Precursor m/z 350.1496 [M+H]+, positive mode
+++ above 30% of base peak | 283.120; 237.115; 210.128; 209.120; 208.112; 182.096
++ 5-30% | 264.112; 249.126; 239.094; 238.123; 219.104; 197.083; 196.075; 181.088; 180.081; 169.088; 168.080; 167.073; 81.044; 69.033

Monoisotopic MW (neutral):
349.1426
Formula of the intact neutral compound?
C20H19N3O3
Structure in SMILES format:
c1ccnn1Cc1cccc(-c2cncc(C3OCCC3C(=O)O)c2)c1
MS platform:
Orbitrap ID-X
Which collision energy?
NCE 60%
